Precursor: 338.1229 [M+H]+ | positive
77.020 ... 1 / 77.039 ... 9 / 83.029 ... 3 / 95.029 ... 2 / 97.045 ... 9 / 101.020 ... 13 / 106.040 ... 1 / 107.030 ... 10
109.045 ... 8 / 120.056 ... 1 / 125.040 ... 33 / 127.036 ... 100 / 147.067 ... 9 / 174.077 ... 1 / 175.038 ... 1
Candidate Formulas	C15H14F3N5O (+1.7 ppm), C8H22F2N5O3PS (+2.1 ppm), C11H22F3NO5S (-4.3 ppm), C11H21Cl2N7O (-8.4 ppm); 58 CHNOPSFCl formulas within 10 ppm
Formula	C15H14F3N5O
Fragments	147.067 C7H7N4+; 127.036 C7H5F2+; 125.040 C7H6FO+; 109.045 C7H6F+; 97.045 C6H6F+; 83.029 C5H4F+; 77.039 C6H5+
Smiles	Cc1nc(NCc2c(F)cccc2OC(F)F)c2cnn(C)c2n1
Instrument	Bruker timsTOF Pro 2
Collision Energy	60 eV
Ccs	169.3
